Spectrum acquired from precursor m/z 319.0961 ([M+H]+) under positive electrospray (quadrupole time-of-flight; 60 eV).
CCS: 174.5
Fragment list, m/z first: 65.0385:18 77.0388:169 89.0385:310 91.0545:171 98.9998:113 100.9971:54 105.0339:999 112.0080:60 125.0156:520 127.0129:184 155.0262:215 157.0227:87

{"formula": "C15H15ClN4O2", "smiles": "CCn1ncc2c(=O)n(Cc3cccc(OC)c3Cl)cnc21"}
